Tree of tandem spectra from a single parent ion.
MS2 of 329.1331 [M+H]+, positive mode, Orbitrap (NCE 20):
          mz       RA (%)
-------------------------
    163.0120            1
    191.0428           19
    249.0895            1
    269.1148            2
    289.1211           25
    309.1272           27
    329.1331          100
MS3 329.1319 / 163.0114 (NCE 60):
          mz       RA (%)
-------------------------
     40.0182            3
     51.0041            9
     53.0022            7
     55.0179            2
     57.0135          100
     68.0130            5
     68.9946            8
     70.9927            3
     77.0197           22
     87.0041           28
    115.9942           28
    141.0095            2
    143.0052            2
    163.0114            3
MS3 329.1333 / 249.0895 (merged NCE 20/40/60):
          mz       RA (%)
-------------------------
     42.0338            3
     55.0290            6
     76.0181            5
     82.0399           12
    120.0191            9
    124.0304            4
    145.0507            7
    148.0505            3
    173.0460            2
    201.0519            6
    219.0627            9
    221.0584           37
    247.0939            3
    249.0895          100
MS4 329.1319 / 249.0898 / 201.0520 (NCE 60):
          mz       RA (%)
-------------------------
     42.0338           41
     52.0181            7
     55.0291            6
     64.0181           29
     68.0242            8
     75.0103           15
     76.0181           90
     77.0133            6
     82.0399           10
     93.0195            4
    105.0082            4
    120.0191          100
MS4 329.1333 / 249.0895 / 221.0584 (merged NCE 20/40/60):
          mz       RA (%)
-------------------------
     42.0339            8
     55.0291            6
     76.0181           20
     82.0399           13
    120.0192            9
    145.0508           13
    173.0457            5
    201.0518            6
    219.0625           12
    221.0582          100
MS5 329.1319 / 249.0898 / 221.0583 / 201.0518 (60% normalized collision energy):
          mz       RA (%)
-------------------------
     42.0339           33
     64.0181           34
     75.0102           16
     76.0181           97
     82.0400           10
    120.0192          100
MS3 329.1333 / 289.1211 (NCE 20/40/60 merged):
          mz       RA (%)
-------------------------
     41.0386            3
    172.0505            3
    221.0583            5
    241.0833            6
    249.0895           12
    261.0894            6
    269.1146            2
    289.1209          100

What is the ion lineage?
C13H16F3N6O+, minus C8H14N4 gives C5H2F3N2O+
C13H16F3N6O+, minus C3H6F2 gives C10H10FN6O+, minus C2H5F gives C8H5N6O+
C13H16F3N6O+, minus C3H6F2 gives C10H10FN6O+, minus C2H4 gives C8H6FN6O+, minus FH gives C8H5N6O+
C13H16F3N6O+, minus F2H2 gives C13H14FN6O+
1. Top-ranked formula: C13H15F3N6O
2. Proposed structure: CCn1cc(C(=O)Nc2nnc(C)n2C2CC2)c(C(F)(F)F)n1
